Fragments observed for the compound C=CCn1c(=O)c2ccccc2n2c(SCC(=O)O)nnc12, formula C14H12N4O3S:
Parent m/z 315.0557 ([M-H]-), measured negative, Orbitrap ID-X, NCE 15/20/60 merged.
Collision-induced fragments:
Dominant [above 30% of base peak]:
81.0456 / 200.0820 / 225.0771 [C12H9N4O-] / 271.0649 [C13H11N4OS-]
Intermediate [5-30%]:
66.0095 / 156.0444 / 184.0391 [C9H4N4O-] / 257.0493 [C12H9N4OS-]
